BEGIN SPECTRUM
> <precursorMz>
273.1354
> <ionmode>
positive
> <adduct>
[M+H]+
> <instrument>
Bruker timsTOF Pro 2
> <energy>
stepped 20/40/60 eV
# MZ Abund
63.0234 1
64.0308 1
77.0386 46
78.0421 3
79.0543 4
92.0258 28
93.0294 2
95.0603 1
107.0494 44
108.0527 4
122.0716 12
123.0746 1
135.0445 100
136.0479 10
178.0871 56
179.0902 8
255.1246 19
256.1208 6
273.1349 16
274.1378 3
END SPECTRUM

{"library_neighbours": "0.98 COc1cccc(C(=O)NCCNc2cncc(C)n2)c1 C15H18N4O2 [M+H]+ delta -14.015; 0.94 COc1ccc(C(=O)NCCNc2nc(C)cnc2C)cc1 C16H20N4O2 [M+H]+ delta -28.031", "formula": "C14H16N4O2", "diagnostic_ions": "135.0445 = methylenedioxybenzyl or methoxybenzoyl; 77.0386 = phenyl", "smiles": "COc1cccc(C(=O)NCCNc2cnccn2)c1", "name": "3-methoxy-N-{2-[(pyrazin-2-yl)amino]ethyl}benzamide"}
